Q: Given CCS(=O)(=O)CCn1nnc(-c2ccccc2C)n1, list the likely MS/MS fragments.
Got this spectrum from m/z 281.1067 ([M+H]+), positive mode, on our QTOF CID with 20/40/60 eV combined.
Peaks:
**> 30 %** 121.033 [C4H9O2S+] 281.108 [C12H17N4O2S+]
**5–30 %** 91.055 [C7H7+] 93.001 [C2H5O2S+] 116.051 117.058 118.066 136.044 159.093 161.083 [C8H9N4+] 187.099 [C10H11N4+] 253.101
Ion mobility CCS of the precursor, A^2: 161.7
